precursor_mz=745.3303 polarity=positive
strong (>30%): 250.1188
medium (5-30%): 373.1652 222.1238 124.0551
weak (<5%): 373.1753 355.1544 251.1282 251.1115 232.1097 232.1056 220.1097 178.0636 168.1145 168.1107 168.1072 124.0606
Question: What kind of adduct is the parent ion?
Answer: [2M+H]+
Question: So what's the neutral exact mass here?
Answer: 372.1598
Question: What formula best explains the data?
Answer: C19H21FN4O3
Question: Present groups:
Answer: amide, lactam, benzene ring, pyrazole, aryl fluoride
Question: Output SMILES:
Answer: C1(=O)CC(C(=O)Nc2cc(C3CCOCC3)[nH]n2)CN1c1ccc(F)cc1
Question: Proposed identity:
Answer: 1-(4-fluorophenyl)-N-[5-(oxan-4-yl)-1H-pyrazol-3-yl]-5-oxopyrrolidine-3-carboxamide
Question: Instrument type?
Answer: Bruker timsTOF Pro 2
Question: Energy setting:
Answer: 60 eV
Question: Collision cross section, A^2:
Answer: 273.1
